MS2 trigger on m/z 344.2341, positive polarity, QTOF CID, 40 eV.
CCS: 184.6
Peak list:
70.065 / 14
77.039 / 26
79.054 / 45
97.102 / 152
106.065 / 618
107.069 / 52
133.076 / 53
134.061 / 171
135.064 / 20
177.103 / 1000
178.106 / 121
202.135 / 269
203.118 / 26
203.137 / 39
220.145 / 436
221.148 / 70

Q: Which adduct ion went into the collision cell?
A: [M+H]+
Q: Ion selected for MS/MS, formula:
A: C20H30N3O2+
Q: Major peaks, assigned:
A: 220.145 C12H18N3O+, 202.135 C12H16N3+, 177.103 C10H13N2O+, 134.061 C8H8NO+, 106.065 C7H8N+
Q: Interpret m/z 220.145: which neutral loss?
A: C8H12O
Q: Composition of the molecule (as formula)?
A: C20H29N3O2
Q: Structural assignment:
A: C1CCCCC1CC(=O)N1CCN(C(=O)c2ccc(C)c(C)n2)CC1
